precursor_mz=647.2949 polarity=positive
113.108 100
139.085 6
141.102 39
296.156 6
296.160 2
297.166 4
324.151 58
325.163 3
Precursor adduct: [2M+H]+
Composition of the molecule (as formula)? C16H19F2N3O2
Number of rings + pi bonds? 8
Predicted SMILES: c1(F)c(F)cccc1CCNC(=O)N1CCN(C2CC2)C(=O)C1
MS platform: Bruker timsTOF Pro 2
Energy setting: 40 eV
CCS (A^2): 234.6
